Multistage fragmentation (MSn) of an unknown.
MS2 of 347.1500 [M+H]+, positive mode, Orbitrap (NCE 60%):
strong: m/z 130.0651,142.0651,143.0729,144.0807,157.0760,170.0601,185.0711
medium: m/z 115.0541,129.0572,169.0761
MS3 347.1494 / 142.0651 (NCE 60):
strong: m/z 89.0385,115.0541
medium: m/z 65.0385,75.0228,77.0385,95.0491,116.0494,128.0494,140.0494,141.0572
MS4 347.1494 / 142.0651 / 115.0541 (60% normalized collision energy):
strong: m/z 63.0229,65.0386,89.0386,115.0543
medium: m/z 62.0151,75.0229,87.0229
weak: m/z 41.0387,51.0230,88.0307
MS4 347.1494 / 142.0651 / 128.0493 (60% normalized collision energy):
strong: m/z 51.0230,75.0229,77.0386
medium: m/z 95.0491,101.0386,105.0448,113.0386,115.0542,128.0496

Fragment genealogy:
C20H19N4O2+, minus C10H11N3O2 gives C10H8N+, minus CHN gives C9H7+
C20H19N4O2+, minus C10H11N3O2 gives C10H8N+, minus CH2 gives C9H6N+
- Give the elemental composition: C20H18N4O2
- Tentative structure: CC(=O)Nc1ccc(C=NNC(=O)c2cc3ccccc3nc2C)cc1
